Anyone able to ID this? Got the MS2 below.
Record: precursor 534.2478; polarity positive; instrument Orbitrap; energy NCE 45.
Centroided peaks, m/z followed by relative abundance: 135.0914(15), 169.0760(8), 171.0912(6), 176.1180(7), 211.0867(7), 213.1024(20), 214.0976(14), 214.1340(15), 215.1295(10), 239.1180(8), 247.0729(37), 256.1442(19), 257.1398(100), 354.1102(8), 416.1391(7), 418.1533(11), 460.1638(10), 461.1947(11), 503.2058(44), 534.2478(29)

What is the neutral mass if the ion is [M+H]+? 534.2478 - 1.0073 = 533.2405 Da.
formula_candidates=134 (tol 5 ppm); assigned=C30H30F3N5O; error=+0.5 ppm; rdbe=17
Sub-formulas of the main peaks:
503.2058 C29H26F3N4O+, loss of methylamine (CH5N)
461.1947 C27H24F3N4+, loss of C3H7NO
257.1398 C14H17N4O+, loss of C16H14F3N
213.1024 C13H13N2O+, loss of C17H18F3N3
135.0914 C8H11N2+, loss of C22H20F3N3O
Annotated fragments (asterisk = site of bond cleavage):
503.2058 *C(=O)CCc1cc(-c2ccc(-c3ccc(C(F)(F)F)cc3)cc2)nn1-c1ccc(N2CCNCC2)cc1
461.1947 *Cc1cc(-c2ccc(-c3ccc(C(F)(F)F)cc3)cc2)nn1-c1ccc(N2CCNCC2)cc1
The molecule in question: ILK-IN-2 (C30H30F3N5O), SMILES CNC(=O)CCc1cc(-c2ccc(-c3ccc(C(F)(F)F)cc3)cc2)nn1-c1ccc(N2CCNCC2)cc1.
